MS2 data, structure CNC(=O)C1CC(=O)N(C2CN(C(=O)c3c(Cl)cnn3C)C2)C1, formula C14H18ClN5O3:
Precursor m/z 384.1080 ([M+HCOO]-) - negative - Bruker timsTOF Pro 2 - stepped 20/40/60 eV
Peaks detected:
# HIGH, above 30% of base peak
112.040
# MID, 5-30%
84.046, 338.103
# LOW, below 5%
384.108
CCS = 185.6
